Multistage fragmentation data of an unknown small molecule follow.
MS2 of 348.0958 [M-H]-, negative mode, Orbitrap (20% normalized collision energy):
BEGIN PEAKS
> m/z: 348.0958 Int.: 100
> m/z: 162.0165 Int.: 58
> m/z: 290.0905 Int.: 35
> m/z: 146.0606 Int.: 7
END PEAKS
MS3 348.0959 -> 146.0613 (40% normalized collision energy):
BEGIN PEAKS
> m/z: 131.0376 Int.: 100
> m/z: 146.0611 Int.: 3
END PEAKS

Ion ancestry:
C17H13F3N3O2- -(C8H5F3N2O)-> C9H8NO-
Formula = C17H14F3N3O2
Smiles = Cn1ccc2c(OCC(=O)Nc3ccc(C(F)(F)F)nc3)cccc21
Name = EiM08-38345
